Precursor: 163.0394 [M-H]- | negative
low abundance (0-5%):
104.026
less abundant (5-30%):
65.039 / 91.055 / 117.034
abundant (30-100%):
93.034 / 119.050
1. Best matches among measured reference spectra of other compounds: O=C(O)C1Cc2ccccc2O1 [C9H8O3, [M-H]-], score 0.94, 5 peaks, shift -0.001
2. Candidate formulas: C4H9ClN4O (+1.1 ppm), C7H10F2S (-2.8 ppm), C9H8O3 (-4.1 ppm)
3. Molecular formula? C9H8O3
4. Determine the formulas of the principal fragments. 119.050 C8H7O-, 117.034 C8H5O-, 93.034 C6H5O-
5. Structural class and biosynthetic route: Shikimates and Phenylpropanoids / Phenylpropanoids (C6-C3) / Cinnamic acids and derivatives
6. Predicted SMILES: O=C(O)C=Cc1ccc(O)cc1
7. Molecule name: p-coumaric acid
8. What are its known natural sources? Olea europaea, Vitis vinifera and others
9. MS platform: Orbitrap ID-X
10. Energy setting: 60% (normalized)
